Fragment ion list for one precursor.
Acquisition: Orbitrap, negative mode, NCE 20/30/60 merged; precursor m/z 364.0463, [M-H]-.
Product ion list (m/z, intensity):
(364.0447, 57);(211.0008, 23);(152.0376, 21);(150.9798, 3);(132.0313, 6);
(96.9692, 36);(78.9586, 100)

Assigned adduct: [M-H]-. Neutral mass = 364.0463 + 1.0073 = 365.0536 Da.
65 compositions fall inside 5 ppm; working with C10H13FN5O7P (-0.2 ppm; RDBE 7).
Interpretation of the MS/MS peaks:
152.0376 C5H3FN5-, loss of C5H9O7P
132.0313 C5H2N5-, loss of C5H10FO7P
96.9692 H2O4P-, loss of C10H10FN5O3; dihydrogen phosphate
78.9586 O3P-, loss of C10H12FN5O4; metaphosphate
Answer: fludarabine phosphate; C10H13FN5O7P; Nc1nc(F)nc2c1ncn2C1OC(COP(=O)(O)O)C(O)C1O
